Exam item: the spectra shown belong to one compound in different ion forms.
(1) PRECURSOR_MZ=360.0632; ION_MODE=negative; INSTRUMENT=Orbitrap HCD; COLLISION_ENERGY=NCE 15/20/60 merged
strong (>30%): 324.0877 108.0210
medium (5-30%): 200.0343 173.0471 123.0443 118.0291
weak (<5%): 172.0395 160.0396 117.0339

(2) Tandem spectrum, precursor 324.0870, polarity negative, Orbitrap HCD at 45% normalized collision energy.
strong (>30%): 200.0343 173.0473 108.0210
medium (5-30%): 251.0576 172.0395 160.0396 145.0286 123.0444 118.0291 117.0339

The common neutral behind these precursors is 325.0938 from 360.0632 as [M+Cl]-, 325.0943 from 324.0870 as [M-H]-.
{"formula": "C18H15NO5", "fragments": "from the [M+Cl]- precursor, 324.0877 C18H14NO5-, 200.0343 C11H6NO3-, 160.0396 C9H6NO2-, 123.0443 C7H7O2-, 118.0291 C7H4NO-", "smiles": "c1cc(OC)ccc1OCC(=O)Nc1cc(=O)oc2ccccc12"}
